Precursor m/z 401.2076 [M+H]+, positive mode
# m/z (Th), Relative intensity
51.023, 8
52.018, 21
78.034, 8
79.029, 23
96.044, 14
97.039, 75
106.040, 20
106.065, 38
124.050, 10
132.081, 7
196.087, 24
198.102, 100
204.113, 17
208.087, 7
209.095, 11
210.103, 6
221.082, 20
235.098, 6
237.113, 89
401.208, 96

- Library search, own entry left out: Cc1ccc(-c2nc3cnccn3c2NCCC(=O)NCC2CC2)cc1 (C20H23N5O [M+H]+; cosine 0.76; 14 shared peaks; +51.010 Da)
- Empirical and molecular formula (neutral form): C23H24N6O
- Which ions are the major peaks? 237.113 C14H13N4+; 221.082 C13H9N4+; 209.095 C13H11N3+; 196.087 C12H10N3+; 106.065 C7H8N+; 96.044 C5H6NO+; 78.034 C5H4N+; 52.018 C3H2N+
- Ring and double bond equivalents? 15
- Present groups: amide, benzene ring, pyridine, imidazole
- SMILES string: Cc1ccc(-c2nc3cnccn3c2NCCC(=O)NC(C)c2ccccn2)cc1
- MS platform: Orbitrap ID-X, MSn scans merged into one pseudo-MS2
- CE: merged NCE 20/40/45/60
